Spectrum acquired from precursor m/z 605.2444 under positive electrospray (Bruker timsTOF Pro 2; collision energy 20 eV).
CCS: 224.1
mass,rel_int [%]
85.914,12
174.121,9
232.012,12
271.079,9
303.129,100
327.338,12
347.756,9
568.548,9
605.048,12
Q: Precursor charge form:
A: [2M+H]+
Q: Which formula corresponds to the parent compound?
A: C15H15FN4O2
Q: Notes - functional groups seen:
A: amide, lactam, benzene ring, pyrazole, aryl fluoride
Q: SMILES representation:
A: c1cccc(F)c1-n1cc(NC(=O)C2CC(=O)N(C)C2)cn1
